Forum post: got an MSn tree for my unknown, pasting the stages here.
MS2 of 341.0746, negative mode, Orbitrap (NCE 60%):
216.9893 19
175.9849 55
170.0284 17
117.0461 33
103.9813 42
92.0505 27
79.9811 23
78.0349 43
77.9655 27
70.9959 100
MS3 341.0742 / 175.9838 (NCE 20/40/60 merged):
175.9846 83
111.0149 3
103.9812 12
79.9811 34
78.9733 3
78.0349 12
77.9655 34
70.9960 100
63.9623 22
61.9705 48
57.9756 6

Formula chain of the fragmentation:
C13H17N4O3S2-, minus C8H11N3O gives C5H6NO2S2-
ADDUCT	[M-H]-
FORMULA	C13H18N4O3S2
SMILES	Cc1cc(S(N)(=O)=O)sc1C(=O)NCCCn1ccnc1C
